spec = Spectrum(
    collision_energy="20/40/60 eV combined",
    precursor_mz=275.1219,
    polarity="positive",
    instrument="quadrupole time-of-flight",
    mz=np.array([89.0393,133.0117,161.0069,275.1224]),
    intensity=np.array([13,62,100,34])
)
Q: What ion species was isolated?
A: [M+H]+
Q: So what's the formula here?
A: C15H18N2OS
Q: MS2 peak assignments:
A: 161.0069 C9H5OS+, 133.0117 C8H5S+
Q: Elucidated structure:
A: CNCC1CCN(C(=O)c2ccc3sccc3c2)C1
Q: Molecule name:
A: {[1-(1-benzothiophene-5-carbonyl)pyrrolidin-3-yl]methyl}(methyl)amine
